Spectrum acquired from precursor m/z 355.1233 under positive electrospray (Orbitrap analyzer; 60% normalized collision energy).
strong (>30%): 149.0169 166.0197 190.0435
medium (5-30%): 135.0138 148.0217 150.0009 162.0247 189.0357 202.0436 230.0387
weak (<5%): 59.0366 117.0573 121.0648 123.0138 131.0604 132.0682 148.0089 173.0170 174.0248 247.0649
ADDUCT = [M+H]+
NEUTRAL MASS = 354.1150
PRECURSOR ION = C18H19N4O2S+
FRAGMENTS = 230.0387 C11H8N3OS+, 202.0436 C10H8N3S+, 190.0435 C9H8N3S+
FORMULA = C18H18N4O2S
RDBE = 12
GROUPS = amide; thioether; benzene ring
NAME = A2ti-2
SMILES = Cc1ccccc1OCc1nnc(SCC(N)=O)n1-c1ccccc1
